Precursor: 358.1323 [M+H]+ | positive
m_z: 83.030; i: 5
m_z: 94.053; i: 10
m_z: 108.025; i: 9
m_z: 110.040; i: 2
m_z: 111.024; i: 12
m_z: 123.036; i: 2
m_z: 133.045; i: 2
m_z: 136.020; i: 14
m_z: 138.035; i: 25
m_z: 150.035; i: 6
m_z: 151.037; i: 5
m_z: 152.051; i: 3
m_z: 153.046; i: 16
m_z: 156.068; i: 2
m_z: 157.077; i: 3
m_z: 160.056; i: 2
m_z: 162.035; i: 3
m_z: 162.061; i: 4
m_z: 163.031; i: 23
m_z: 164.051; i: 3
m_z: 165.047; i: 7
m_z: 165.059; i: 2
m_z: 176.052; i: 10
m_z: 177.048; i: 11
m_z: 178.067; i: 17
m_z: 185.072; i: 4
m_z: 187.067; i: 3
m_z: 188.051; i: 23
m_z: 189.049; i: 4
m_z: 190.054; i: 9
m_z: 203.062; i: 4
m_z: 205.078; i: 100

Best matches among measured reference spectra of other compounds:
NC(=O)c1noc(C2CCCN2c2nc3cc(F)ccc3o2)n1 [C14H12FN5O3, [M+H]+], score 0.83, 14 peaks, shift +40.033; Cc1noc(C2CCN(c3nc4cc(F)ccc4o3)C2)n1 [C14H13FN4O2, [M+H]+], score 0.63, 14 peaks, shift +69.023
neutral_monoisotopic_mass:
357.1237
Proposed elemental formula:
C17H16FN5O3
Which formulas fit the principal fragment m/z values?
205.078 C11H10FN2O+, 188.051 C11H7FNO+, 178.067 C10H9FNO+, 177.048 C9H6FN2O+, 163.031 C8H4FN2O+, 153.046 C7H6FN2O+, 138.035 C7H5FNO+, 136.020 C7H3FNO+
Note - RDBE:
12
What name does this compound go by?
N-cyclopropyl-5-[1-(5-fluoro-1,3-benzoxazol-2-yl)pyrrolidin-2-yl]-1,2,4-oxadiazole-3-carboxamide
Elucidated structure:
O=C(NC1CC1)c1noc(C2CCCN2c2nc3cc(F)ccc3o2)n1
Instrument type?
Bruker timsTOF Pro 2
CE:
60 eV
CCS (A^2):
183.7
